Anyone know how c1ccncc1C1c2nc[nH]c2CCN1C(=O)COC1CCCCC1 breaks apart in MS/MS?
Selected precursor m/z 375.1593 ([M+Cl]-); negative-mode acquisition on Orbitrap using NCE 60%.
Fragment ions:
Abundant, over 30%: 44.998, 74.024, 168.056, 170.072
